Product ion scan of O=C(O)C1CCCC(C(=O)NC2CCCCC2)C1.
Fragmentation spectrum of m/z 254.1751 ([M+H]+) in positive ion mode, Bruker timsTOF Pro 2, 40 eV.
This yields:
+++, over 30% at m/z 154.0871 126.0921 108.0817 83.0863 81.0707.
++, 5 to 30% at m/z 208.1702 136.0765 109.0656 79.0551.
+, up to 5% at m/z 100.1126 98.0970 91.0548.
CCS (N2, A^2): 161.7
